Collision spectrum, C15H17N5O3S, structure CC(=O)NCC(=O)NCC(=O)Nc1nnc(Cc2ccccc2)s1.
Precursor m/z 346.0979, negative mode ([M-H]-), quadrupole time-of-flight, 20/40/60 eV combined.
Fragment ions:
#peak_mz	Rel. Int.	assignment
346.0988	999	C15H16N5O3S-
247.0663	782	C11H11N4OS-
190.0450	556	C9H8N3S-
98.0369	542	C3H4N3O-
155.0466	424	C6H7N2O3-
114.0203	90
130.0078	70	C3H4N3OS-
197.0684	70
111.0567	62	C5H7N2O-
72.9868	51
96.0097	43	C4H2NO2-
213.0778	40
